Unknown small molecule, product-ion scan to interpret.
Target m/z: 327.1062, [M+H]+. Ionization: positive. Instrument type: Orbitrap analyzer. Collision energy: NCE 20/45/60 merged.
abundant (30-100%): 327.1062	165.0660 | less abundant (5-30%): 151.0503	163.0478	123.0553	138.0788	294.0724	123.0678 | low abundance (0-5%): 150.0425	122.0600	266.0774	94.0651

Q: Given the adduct [M+H]+, what is the neutral mass? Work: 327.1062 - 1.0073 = 326.0989 Da.
Of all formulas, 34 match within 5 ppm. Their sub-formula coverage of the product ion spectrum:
C12H10N10O2 +0.3 ppm, 100%
C14H13F3N4O2 -0.4 ppm, 100%
C11H14F4N4O3 -3.9 ppm, 94%
C11H14N6O6 +4.4 ppm, 95%
Fragment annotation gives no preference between C14H13F3N4O2 and C12H10N10O2; C14H13F3N4O2 is the formula (-0.4 ppm, RDBE 9).
What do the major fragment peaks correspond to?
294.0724 C13H9F3N4O+, loss of CH5O
165.0660 C8H9N2O2+, loss of C6H5F3N2
163.0478 C6H6F3N2+, loss of C8H8N2O2
151.0503 C7H7N2O2+, loss of C7H7F3N2
138.0788 C7H10N2O+, loss of C7H4F3N2O
123.0553 C6H7N2O+, loss of C8H7F3N2O
These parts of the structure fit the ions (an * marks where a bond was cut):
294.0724 *c1cc(CNC(=O)c2cc(C(F)(F)F)nc(C)n2)ccn1
165.0660 *C(=O)NCc1ccnc(OC)c1
163.0478 *c1cc(C(F)(F)F)nc(C)n1
151.0503 *Oc1cc(CNC(*)=O)ccn1
This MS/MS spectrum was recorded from COc1cc(CNC(=O)c2cc(C(F)(F)F)nc(C)n2)ccn1, which has the formula C14H13F3N4O2.
